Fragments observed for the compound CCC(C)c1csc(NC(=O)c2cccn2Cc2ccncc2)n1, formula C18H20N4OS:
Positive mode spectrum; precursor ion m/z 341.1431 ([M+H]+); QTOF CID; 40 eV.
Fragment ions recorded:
# strong [over 30%]
185.0719
# medium [5 to 30%]
92.0502, 157.0774, 184.0638, 183.0593
# weak [up to 5%]
130.0663, 156.0686, 158.0611
